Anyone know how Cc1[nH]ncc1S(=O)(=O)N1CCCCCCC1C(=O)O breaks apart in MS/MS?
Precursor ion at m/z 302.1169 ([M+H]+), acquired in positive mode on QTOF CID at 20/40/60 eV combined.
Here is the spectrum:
#	ProductMz	INTENSITY %	Annotation
1	81.0454	6	C4H5N2+
2	82.0534	6	C4H6N2+
3	83.0609	7	C4H7N2+
4	95.0865	4	C7H11+
5	97.0406	3
6	110.0971	6	C7H12N+
7	112.1128	63	C7H14N+
8	145.0073	31	C4H5N2O2S+
9	158.1184	9	C8H16NO2+
10	192.0691	5	C7H14NO3S+
11	256.1122	100	C11H18N3O2S+
12	302.1174	97	C12H20N3O4S+
CCS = 168.9
